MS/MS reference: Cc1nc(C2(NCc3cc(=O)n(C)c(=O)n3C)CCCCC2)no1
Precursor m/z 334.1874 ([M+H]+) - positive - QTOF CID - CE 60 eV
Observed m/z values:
77.0390,39; 79.0546,100; 80.0499,5; 81.0705,96; 82.0654,16; 84.0450,13; 85.0770,7; 94.0660,8; 95.0611,19; 96.0451,19; 96.0821,27; 106.0661,30; 110.0973,9; 111.0575,7; 123.0922,54; 125.0723,97; 134.0958,14; 141.0666,58; 170.0947,5
CCS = 180.8
